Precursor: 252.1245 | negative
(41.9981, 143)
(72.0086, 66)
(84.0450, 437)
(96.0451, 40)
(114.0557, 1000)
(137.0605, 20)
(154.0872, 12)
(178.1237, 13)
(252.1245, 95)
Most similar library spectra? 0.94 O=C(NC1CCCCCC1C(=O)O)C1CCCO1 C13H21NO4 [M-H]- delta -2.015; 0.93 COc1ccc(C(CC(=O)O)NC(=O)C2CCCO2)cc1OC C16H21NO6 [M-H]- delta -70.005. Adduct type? [M-H]-. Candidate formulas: C13H19NO4 (+1.5 ppm), C11H21F2NOS (+2.3 ppm), C10H20FNO5 (-3.1 ppm), C14H15N5 (-3.8 ppm); 5 CHNOPSFCl formulas within 5 ppm. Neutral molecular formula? C13H19NO4. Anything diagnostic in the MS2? 41.9981 = cyanate. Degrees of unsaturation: 5. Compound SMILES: C1COC(C(=O)NC2C3CCC(C3)C2C(=O)O)C1. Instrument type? Orbitrap ID-X. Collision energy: NCE 45%.
